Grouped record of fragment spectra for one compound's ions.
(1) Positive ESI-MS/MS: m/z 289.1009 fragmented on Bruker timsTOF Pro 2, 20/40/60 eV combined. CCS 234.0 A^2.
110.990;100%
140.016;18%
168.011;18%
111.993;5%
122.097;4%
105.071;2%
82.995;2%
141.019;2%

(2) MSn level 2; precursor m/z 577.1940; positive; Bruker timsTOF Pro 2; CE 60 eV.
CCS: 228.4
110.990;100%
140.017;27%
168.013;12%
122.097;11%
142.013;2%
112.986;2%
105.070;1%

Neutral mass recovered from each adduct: 288.0936 from 289.1009 as [M+H]+, 288.0934 from 577.1940 as [2M+H]+.
What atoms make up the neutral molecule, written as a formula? C15H16N2O2S. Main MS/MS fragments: from the [M+H]+ precursor, 168.011 C7H6NO2S+; 140.016 C6H6NOS+; 122.097 C8H12N+; 110.990 C5H3OS+. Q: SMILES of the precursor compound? Cc1cccc(C)c1NC(=O)CNC(=O)c1cccs1.
